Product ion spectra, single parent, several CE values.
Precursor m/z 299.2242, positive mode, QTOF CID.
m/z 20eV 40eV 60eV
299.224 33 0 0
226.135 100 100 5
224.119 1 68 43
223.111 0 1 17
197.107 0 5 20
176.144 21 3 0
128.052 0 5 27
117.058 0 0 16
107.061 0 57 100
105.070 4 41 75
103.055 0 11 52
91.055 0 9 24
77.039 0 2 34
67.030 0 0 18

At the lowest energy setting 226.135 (C14H16N3+) is the base peak; at the highest, 107.061 (C6H7N2+) is.
Note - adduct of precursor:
[M+H]+
Major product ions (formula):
226.135 C14H16N3+, 224.119 C14H14N3+, 223.111 C14H13N3+, 197.107 C13H13N2+, 176.144 C12H18N+, 117.058 C8H7N+, 107.061 C6H7N2+, 105.070 C8H9+
Top-ranked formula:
C18H26N4
Structure, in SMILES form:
Cc1cc(C)nc(NCc2ccccc2CN(C)C(C)C)n1
